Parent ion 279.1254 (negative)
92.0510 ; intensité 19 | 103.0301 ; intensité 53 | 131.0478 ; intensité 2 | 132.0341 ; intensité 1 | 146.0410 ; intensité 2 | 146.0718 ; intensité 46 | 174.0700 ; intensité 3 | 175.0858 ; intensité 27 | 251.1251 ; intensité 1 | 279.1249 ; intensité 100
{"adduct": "[M-H]-", "candidate_formulas": "C16H16N4O (+0.9 ppm), C11H16F4N4 (+5.6 ppm), C12H24O5S (-6.3 ppm), C10H18F2N4O3 (-7.2 ppm), C9H21N4O4P (+9.4 ppm); 20 CHNOPSFCl formulas within 10 ppm", "formula": "C16H16N4O", "fragments": "175.0858 C10H11N2O-, 146.0718 C8H8N3-, 103.0301 C6H3N2-, 92.0510 C6H6N-", "groups": "amide, aniline nitrogen, nitrile, benzene ring, pyridine", "smiles": "CC(CNc1ccccc1)NC(=O)c1ccc(C#N)cn1", "name": "5-cyano-N-[1-(phenylamino)propan-2-yl]pyridine-2-carboxamide", "instrument": "Bruker timsTOF Pro 2", "collision_energy": "20/40/60 eV combined", "ccs": "171.2"}
